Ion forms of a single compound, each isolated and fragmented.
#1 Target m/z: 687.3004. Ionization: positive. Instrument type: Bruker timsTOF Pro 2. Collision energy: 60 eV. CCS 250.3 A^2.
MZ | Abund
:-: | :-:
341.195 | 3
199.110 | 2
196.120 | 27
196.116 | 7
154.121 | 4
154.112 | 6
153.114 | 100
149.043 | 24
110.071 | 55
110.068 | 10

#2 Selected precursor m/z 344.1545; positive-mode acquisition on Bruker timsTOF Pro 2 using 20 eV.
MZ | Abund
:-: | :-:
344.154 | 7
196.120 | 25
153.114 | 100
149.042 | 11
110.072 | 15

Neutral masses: 343.1466 from 687.3004 as [2M+H]+; 343.1472 from 344.1545 as [M+H]+.
Provide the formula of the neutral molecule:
C17H21N5OS
Annotate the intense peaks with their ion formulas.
from the [M+H]+ precursor, 196.120 C8H14N5O+, 153.114 C7H13N4+, 149.042 C9H9S+, 110.072 C5H8N3+
Molecular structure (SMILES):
CN(Cc1nnc2n1CCC2)C(=O)NC1CCSc2ccccc21
